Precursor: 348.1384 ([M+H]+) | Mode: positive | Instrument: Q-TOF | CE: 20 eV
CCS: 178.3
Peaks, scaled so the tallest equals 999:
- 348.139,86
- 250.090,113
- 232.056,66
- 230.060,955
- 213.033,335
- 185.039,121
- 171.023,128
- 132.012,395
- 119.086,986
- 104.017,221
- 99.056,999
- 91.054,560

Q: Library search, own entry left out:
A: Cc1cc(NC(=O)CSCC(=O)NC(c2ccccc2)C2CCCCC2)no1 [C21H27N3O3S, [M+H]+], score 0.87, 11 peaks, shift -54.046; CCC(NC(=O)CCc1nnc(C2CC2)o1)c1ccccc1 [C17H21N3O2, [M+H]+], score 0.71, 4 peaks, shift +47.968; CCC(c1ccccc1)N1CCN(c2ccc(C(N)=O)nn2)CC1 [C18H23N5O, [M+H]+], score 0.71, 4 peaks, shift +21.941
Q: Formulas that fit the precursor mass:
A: C13H24ClF2NO5 (0.0 ppm), C17H21N3O3S (+2.2 ppm), C15H18FN7S (-5.0 ppm), C17H21F4NS (-5.6 ppm), C12H21F4N3O2S (+5.9 ppm); 72 CHNOPSFCl formulas within 10 ppm
Q: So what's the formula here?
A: C17H21N3O3S
Q: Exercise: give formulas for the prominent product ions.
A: 119.086 C9H11+; 99.056 C4H7N2O+; 91.054 C7H7+
Q: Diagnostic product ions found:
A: 91.054 = benzyl/tropylium
Q: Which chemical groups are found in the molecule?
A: amide, thioether, benzene ring
Q: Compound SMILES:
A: O=C(CSCC(=O)Nc1cc(C)on1)NC(CC)c1ccccc1
Q: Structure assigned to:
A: 2-({[(5-methyl-1,2-oxazol-3-yl)carbamoyl]methyl}sulfanyl)-N-(1-phenylpropyl)acetamide
